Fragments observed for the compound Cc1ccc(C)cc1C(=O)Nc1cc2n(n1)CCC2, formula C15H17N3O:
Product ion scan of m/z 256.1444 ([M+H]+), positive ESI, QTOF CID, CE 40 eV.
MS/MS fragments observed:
Large (> 30 %)	238.1342 [C15H16N3+], 133.0649 [C9H9O+], 105.0701 [C8H9+]
Medium (5–30 %)	223.1107 [C14H13N3+], 130.0652 [C9H8N+], 103.0545 [C8H7+], 79.0546, 77.0390 [C6H5+]
